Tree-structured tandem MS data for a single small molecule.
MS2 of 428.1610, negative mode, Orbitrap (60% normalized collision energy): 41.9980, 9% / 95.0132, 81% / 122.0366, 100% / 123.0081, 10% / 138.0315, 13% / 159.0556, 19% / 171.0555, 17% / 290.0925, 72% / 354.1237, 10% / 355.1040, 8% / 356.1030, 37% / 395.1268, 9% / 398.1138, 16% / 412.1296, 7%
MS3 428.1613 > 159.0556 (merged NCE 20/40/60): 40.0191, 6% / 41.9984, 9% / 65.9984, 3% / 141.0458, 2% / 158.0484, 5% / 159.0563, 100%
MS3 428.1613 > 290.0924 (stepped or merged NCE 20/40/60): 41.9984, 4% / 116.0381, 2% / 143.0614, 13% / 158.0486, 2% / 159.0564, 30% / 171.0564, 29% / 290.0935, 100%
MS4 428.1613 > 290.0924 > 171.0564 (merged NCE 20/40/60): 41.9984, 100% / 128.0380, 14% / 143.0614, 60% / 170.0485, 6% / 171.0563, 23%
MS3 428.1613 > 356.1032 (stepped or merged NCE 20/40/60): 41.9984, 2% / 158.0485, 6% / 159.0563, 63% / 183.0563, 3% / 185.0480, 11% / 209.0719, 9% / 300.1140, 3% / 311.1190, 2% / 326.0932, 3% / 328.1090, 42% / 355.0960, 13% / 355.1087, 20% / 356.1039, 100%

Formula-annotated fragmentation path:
C25H22N3O4- -(C16H15NO3)-> C9H7N2O-
C25H22N3O4- -(C8H10O2)-> C17H12N3O2-
ADDUCT	[M-H]-
FORMULA	C25H23N3O4
SMILES	COc1cc(OC)cc(C(=O)Nc2ccc(-n3c(C)nc4ccccc4c3=O)cc2C)c1
